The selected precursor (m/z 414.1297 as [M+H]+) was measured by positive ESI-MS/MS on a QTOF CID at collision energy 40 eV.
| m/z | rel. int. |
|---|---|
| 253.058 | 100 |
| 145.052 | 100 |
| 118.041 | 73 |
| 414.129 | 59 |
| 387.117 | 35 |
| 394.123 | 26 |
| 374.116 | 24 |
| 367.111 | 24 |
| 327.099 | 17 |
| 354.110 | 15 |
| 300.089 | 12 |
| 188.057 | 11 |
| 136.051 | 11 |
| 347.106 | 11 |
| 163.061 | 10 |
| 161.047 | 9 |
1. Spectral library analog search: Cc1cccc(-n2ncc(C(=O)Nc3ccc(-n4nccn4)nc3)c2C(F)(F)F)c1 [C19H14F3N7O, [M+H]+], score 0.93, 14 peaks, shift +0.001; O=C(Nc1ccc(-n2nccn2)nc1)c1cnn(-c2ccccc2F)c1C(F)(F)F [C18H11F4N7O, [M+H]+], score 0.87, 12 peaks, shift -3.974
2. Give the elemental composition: C19H14F3N7O
3. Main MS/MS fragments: 394.123 C19H14F2N7O+, 374.116 C19H13FN7O+, 354.110 C19H12N7O+, 327.099 C18H11N6O+, 253.058 C12H8F3N2O+
4. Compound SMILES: Cc1ccccc1-n1ncc(C(=O)Nc2ccc(-n3nccn3)nc2)c1C(F)(F)F
